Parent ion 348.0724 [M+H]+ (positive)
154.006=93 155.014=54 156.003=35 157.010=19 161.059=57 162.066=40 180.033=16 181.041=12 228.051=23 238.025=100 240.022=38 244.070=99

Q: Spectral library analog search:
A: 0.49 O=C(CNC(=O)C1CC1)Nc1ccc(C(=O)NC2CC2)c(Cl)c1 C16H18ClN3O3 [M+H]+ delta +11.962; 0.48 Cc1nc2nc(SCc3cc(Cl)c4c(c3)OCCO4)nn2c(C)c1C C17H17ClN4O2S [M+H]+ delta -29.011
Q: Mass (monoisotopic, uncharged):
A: 347.0648
Q: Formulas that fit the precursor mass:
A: C14H13ClF3N3O2 (+0.8 ppm), C8H14F5NO8 (+3.4 ppm), C15H14FN5S2 (-6.7 ppm), C13H13N7OS2 (+8.1 ppm); 96 CHNOPSFCl formulas within 10 ppm
Q: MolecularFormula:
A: C14H13ClF3N3O2
Q: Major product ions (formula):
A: 238.025 C9H8ClF3NO+
Q: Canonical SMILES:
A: o1nc(CNc2ccc(Cl)cc2OCC(F)(F)F)nc1C1CC1
Q: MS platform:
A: Bruker timsTOF Pro 2
Q: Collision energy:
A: 40 eV
Q: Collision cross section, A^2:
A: 176.8
